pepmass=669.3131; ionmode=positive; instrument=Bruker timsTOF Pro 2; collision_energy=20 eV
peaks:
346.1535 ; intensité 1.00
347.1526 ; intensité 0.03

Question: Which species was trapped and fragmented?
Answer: [2M+Na]+
Question: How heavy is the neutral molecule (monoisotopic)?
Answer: 323.1634
Question: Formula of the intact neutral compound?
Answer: C19H21N3O2
Question: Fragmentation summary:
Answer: 346.1535 C19H21N3NaO2+
